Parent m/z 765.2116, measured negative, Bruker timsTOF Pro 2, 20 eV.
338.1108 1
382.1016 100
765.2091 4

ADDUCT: [2M-H]-
NEUTRAL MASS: 383.1093
FORMULA: C17H16F3N3O4
PRECURSOR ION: C34H31F6N6O8-
FRAGMENTS: 382.1016 C17H15F3N3O4-
